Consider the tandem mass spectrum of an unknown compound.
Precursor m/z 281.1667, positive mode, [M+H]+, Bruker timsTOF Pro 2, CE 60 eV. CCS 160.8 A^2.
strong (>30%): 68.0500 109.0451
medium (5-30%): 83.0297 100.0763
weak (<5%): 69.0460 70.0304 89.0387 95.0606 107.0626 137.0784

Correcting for [M+H]+, the parent compound comes out at 281.1667 - 1.0073 = 280.1594 Da.
The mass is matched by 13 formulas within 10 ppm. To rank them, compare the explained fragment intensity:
C15H21FN2O2 +2.6 ppm, 99%
C8H18F2N8O +8.1 ppm, 58%
C8H21FN8S +0.1 ppm, 57%
C12H22F2N2O3 -1.5 ppm, 57%
Highest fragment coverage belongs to C15H21FN2O2, which deviates by +2.6 ppm and has RDBE 6.
My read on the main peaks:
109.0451 C7H6F+, loss of C8H16N2O2; fluorobenzyl
100.0763 C5H10NO+, loss of C10H12FNO
68.0500 C4H6N+, loss of C11H16FNO2
Fragment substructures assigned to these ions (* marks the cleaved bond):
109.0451 *Cc1cccc(F)c1
100.0763 *C1CC(OC)CN1
68.0500 *C1CNC(*)C1
What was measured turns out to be COC1CNC(C(=O)NCCCc2cccc(F)c2)C1, i.e. C15H21FN2O2.
